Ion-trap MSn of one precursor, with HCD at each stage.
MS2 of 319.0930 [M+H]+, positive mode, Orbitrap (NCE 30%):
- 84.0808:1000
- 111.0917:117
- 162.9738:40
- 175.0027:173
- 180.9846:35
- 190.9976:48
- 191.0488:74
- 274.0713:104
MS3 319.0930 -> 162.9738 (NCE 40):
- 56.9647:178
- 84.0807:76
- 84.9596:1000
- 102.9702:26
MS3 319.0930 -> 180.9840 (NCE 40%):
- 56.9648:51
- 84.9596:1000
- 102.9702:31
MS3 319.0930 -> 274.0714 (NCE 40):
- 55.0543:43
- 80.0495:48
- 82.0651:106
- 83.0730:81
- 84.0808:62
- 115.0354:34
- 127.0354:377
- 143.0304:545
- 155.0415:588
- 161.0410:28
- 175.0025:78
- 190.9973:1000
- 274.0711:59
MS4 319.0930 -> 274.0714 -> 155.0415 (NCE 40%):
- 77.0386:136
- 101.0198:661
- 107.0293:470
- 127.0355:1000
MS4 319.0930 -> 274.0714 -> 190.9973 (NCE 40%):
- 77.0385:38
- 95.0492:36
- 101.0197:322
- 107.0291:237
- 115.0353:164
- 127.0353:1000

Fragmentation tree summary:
C13H17F2N2O3S+ -(CH3NO)-> C12H14F2NO2S+ -(C5H9N)-> C7H5F2O2S+
What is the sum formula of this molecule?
C13H16F2N2O3S
Resolved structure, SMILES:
c1(C)cc(F)c(S(=O)(=O)NC2CCCCNC2=O)cc1F
